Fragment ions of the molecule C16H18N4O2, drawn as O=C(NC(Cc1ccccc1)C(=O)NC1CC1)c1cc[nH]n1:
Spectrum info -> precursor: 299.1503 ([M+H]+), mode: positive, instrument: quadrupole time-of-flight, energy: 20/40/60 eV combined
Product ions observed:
mz | I
:-: | :-:
95.025 | 804
103.055 | 63
120.081 | 301
214.098 | 999
242.092 | 41
CCS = 246.3
